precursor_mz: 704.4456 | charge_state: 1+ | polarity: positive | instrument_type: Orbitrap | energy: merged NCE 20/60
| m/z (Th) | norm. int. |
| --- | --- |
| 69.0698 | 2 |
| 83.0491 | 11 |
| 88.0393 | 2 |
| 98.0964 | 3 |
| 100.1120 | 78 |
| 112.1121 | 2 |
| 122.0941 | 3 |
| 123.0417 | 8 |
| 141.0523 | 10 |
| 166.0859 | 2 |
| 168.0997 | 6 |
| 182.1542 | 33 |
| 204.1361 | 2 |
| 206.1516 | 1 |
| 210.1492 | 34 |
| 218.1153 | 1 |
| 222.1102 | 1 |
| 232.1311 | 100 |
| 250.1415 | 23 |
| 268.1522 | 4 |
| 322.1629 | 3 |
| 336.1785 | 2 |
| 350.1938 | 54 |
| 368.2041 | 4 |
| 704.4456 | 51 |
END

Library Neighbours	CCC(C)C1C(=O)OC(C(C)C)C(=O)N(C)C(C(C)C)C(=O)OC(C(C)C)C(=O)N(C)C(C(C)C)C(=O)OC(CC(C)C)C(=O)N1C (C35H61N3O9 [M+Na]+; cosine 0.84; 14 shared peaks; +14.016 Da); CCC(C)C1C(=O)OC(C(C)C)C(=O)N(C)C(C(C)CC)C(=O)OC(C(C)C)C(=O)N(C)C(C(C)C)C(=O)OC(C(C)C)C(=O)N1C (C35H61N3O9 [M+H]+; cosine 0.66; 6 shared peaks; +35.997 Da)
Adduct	[M+Na]+
Formula	C36H63N3O9
Groups	lactone, lactam
Smiles	CCC(C)C1C(=O)OC(C(C)C)C(=O)N(C)C(C(C)CC)C(=O)OC(C(C)C)C(=O)N(C)C(C(C)CC)C(=O)OC(C(C)C)C(=O)N1C
Name	Enniatin A
Reported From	Fusarium oxysporum, Fusarium acuminatum
